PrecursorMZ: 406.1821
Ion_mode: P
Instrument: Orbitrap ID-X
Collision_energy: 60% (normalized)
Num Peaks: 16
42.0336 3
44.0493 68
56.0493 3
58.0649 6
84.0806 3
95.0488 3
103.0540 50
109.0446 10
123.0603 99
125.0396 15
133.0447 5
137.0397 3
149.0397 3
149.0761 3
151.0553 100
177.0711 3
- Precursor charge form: [M+H]+
- So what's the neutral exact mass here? 405.1752
- Interpret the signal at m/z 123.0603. C8H8F+
- Chemical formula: C22H25F2NO4
- Equivalents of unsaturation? 10
- Putative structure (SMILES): OC(CNCC(O)C1CCc2cc(F)ccc2O1)C1CCc2cc(F)ccc2O1
- Library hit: Levonebivolol
